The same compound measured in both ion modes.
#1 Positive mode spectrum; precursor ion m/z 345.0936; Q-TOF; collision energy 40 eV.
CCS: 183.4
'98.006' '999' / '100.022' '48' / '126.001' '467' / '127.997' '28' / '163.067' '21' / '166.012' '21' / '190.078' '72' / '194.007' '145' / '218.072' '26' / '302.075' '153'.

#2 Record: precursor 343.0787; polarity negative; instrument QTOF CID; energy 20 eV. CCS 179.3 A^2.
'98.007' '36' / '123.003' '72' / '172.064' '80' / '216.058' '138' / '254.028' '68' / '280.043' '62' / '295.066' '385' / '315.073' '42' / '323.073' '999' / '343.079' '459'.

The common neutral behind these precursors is 344.0863 from 345.0936 as [M+H]+; 344.0860 from 343.0787 as [M-H]-.
{"formula": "C15H13FN6OS", "fragments": "from the [M+H]+ precursor, 126.001 C5H4NOS+; 100.022 C4H6NS+; 98.006 C4H4NS+", "smiles": "n1nnc(C2CC2)n1-c1ccc(F)c(NC(=O)c2cnc(C)s2)c1"}
